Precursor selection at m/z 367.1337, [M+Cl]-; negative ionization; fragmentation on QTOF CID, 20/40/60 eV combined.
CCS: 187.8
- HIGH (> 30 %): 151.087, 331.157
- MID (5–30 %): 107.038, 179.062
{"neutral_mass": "332.1649", "formula": "C17H21FN4O2", "precursor_ion": "C17H21ClFN4O2-", "fragments": "331.157 C17H20FN4O2-, 179.062 C9H8FN2O-, 151.087 C8H11N2O-", "smiles": "CN(C)Cc1cc(OC2CCN(C(=O)c3cc(F)c[nH]3)C2)ccn1"}
